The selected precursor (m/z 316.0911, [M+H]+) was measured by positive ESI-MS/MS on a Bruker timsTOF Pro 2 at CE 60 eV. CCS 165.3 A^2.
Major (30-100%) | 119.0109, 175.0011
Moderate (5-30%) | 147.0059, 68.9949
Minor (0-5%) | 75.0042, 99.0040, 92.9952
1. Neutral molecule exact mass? 315.0831
2. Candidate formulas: C15H16ClF2NO2 (+0.2 ppm), C10H22ClN3O2S2 (-1.2 ppm), C13H12F3N3O3 (+2.4 ppm); 55 CHNOPSFCl formulas within 10 ppm
3. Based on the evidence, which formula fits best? C13H12F3N3O3
4. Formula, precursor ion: C13H13F3N3O3+
5. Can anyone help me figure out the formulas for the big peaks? 175.0011 C7H2F3O2+, 147.0059 C6H2F3O+, 119.0109 C5H2F3+, 99.0040 C5HF2+
6. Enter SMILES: N(C(=O)c1cc(F)c(F)c(O)c1F)C(CC)c1noc(C)n1
7. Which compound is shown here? 2,4,5-trifluoro-3-hydroxy-N-[1-(5-methyl-1,2,4-oxadiazol-3-yl)propyl]benzamide
